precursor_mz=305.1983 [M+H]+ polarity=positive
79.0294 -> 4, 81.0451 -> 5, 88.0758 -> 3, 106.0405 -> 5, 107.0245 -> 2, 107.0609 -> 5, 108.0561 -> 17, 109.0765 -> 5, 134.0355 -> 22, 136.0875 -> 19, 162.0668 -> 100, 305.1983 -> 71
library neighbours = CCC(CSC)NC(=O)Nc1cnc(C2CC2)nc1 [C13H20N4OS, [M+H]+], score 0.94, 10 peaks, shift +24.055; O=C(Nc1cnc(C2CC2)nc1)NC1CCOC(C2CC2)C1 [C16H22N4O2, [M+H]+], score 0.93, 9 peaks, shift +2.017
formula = C16H24N4O2
fragments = 162.0668 C8H8N3O+; 136.0875 C7H10N3+; 134.0355 C6H4N3O+; 109.0765 C6H9N2+; 108.0561 C5H6N3+; 107.0609 C6H7N2+; 106.0405 C5H4N3+; 81.0451 C4H5N2+
groups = urea; pyrimidine
smiles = CC1(C)CC(NC(=O)Nc2cnc(C3CC3)nc2)C(C)(C)O1
instrument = Bruker timsTOF Pro 2
collision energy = stepped 20/40/60 eV
ccs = 185.8
